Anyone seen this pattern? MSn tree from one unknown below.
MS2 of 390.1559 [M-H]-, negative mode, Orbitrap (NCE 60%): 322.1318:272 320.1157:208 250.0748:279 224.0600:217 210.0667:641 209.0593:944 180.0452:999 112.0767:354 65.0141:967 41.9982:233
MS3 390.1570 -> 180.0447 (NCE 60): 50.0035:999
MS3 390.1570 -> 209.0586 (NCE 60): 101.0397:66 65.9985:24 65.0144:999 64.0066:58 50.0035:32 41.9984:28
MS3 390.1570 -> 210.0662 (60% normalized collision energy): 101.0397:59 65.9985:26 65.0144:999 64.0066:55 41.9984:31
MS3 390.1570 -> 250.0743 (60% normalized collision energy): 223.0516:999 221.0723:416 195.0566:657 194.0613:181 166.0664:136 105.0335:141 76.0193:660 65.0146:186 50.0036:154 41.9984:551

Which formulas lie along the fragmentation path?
C21H20N5O3- -(C9H13N2O2)-> C12H7N3O-
C21H20N5O3- -(C9H12N2O2)-> C12H8N3O-
C21H20N5O3- -(C8H12O2)-> C13H8N5O-
{"formula": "C21H21N5O3", "smiles": "c1(-c2cc(=O)n3[nH]c(C(=O)N4CCN(C(=O)C5CC5)CC4)cc3n2)ccccc1", "name": "2-(4-cyclopropanecarbonylpiperazine-1-carbonyl)-5-phenyl-4H,7H-pyrazolo[1,5-a]pyrimidin-7-one"}
